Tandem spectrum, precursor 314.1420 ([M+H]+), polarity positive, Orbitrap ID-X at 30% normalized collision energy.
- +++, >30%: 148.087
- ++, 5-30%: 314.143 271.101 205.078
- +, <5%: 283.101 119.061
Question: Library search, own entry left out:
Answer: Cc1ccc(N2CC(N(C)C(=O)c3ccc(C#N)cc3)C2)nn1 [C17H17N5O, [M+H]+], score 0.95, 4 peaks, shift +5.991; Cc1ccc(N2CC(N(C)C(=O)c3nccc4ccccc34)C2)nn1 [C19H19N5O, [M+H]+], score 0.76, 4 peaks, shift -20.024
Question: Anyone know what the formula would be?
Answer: C16H16FN5O
Question: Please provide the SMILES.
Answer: N1(c2ccc(C)nn2)CC(N(C)c2nc3ccc(F)cc3o2)C1
